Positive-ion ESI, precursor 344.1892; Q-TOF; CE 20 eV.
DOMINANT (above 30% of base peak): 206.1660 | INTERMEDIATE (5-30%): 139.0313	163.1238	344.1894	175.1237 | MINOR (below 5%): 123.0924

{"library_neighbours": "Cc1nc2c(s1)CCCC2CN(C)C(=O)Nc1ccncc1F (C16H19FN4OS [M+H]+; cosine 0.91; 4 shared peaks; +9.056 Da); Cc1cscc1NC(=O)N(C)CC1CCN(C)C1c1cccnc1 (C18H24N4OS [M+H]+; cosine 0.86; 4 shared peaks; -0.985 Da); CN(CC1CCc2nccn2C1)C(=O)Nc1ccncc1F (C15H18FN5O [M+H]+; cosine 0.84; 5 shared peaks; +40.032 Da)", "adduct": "[M+H]+", "candidate_formulas": "C18H22FN5O (+3.2 ppm), C17H26FNO5 (+7.1 ppm), C16H32Cl2FNO (-7.5 ppm); 35 CHNOPSFCl formulas within 10 ppm", "formula": "C18H22FN5O", "smiles": "CN(CC1CCN(C)C1c1cccnc1)C(=O)Nc1ccncc1F"}
